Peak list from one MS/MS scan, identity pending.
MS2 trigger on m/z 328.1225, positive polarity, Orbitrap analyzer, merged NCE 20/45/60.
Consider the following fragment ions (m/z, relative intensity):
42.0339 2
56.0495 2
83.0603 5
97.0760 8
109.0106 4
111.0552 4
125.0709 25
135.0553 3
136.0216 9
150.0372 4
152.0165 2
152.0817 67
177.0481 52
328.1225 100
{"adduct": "[M+H]+", "neutral_mass": "327.1154", "precursor_ion": "C16H18N5OS+", "fragments": "177.0481 C9H9N2S+; 152.0817 C7H10N3O+; 136.0216 C7H6NS+; 111.0552 C5H7N2O+; 83.0603 C4H7N2+", "formula": "C16H17N5OS", "rdbe": "11", "groups": "methoxy, aniline nitrogen, benzene ring, piperazine", "smiles": "COc1nccnc1N1CCN(c2nsc3ccccc23)CC1"}
